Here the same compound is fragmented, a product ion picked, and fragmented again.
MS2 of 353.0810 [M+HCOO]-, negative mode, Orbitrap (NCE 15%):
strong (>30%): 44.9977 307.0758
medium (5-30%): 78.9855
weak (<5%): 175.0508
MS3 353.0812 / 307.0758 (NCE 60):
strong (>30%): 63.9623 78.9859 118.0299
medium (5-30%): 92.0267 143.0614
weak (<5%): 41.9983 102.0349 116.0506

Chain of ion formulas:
C15H17N2O6S-, minus CH2O2 gives C14H15N2O4S-
Empirical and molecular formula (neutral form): C14H16N2O4S
Chemical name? 2-(1,2-benzoxazol-3-yl)-1-(3-methanesulfonylpyrrolidin-1-yl)ethan-1-one
Structure, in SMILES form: CS(=O)(=O)C1CCN(C(=O)Cc2noc3ccccc23)C1
